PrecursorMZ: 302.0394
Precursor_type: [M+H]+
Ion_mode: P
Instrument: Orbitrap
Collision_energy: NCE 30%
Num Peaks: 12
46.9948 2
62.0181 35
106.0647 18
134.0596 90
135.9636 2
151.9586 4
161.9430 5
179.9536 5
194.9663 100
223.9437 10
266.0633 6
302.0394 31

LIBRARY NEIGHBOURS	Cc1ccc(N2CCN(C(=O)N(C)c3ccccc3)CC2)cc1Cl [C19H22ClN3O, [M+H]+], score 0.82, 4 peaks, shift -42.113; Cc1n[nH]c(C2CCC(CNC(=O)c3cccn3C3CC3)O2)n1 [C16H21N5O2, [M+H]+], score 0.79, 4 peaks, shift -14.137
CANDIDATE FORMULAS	C14H8FN3O2S (0.0 ppm), C8H16ClN3O3S2 (-0.1 ppm), C12H10F2NO4P (+1.9 ppm), C16H12ClNOS (-2.3 ppm), C7H11ClF2N5O2P (+4.7 ppm); 28 CHNOPSFCl formulas within 5 ppm
FORMULA	C16H12ClNOS
NEUTRAL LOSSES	ClH (hydrogen chloride) to 266.0633
SMILES	CN(C(=O)c1sc2ccccc2c1Cl)c1ccccc1
NAME	3-chloro-N-methyl-N-phenyl-1-benzothiophene-2-carboxamide
